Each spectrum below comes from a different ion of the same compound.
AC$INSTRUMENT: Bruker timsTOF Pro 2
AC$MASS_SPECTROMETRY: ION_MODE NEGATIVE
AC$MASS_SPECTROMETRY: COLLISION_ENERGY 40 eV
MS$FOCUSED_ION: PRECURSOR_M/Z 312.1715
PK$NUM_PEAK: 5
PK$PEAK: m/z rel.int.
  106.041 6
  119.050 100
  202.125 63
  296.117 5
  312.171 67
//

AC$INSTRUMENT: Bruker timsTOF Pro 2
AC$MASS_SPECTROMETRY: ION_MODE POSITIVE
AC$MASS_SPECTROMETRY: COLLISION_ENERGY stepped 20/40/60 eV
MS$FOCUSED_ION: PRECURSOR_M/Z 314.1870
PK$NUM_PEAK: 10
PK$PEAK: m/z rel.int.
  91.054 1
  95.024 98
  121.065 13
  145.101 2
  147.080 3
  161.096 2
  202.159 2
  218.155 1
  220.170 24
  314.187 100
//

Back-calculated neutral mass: 313.1788 from 312.1715 as [M-H]-, 313.1797 from 314.1870 as [M+H]+.
1. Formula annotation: C18H23N3O2
2. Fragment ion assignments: from the [M-H]- precursor, 202.125 C13H16NO-, 119.050 C8H7O-, 106.041 C5H4N3-
3. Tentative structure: C1CN(C(=O)c2cc[nH]n2)CCC1CCc1ccc(OC)cc1
